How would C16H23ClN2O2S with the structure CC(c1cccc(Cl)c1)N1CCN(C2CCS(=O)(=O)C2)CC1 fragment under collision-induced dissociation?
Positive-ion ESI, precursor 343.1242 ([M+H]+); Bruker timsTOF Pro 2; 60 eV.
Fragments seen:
#1 '77.039','34'
#2 '84.068','2'
#3 '85.076','2'
#4 '87.092','5'
#5 '96.082','2'
#6 '102.047','5'
#7 '103.055','100'
#8 '125.108','8'
#9 '139.032','27'
#10 '143.061','3'
#11 '170.072','8'
Collision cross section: 176.7
